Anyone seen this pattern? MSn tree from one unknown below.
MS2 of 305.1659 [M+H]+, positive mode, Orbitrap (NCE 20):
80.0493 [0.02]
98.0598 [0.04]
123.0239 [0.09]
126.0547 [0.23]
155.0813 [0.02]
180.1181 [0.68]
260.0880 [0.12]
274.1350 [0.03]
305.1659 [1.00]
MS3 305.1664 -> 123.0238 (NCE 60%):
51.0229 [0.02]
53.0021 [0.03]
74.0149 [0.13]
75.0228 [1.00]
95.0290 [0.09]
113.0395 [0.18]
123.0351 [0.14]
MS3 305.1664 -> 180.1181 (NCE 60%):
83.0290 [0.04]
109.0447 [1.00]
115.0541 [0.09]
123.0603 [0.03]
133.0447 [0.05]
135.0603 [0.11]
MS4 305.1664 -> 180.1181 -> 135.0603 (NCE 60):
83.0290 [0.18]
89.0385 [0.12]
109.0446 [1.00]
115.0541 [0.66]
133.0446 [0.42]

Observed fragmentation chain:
C17H22FN2O2+ -(C6H7NO2)-> C11H15FN+ -(C2H7N)-> C9H8F+
Question: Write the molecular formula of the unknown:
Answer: C17H21FN2O2
Question: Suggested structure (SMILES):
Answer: O=C1CC(C(=O)N2CCC(Cc3ccc(F)cc3)C2)CCN1
Question: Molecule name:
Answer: 4-{3-[(4-fluorophenyl)methyl]pyrrolidine-1-carbonyl}piperidin-2-one
